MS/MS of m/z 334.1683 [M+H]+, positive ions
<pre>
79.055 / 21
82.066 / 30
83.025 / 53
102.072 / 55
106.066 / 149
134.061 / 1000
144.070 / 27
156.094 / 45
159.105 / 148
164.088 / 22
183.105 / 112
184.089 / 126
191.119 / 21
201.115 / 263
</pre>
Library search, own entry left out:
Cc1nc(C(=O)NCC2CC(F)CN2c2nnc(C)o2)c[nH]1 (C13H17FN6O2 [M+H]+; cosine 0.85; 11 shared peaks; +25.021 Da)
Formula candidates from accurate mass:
C16H20FN5O2 (+2.8 ppm), C15H24FNO6 (+6.8 ppm), C19H27NS2 (+7.6 ppm), C14H28N3O2PS (-8.9 ppm); 36 CHNOPSFCl formulas within 10 ppm
Which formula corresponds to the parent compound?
C16H20FN5O2
Note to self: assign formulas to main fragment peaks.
201.115 C8H14FN4O+; 184.089 C8H11FN3O+; 159.105 C6H12FN4+; 134.061 C8H8NO+; 106.066 C7H8N+
RDBE:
9
Anyone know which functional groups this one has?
amide; pyridine; pyrrolidine
Give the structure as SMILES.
Cc1ccc(CC(=O)NCC2CC(F)CN2c2nnc(C)o2)cn1
Instrument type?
Bruker timsTOF Pro 2
Energy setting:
40 eV
Collision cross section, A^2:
172.8
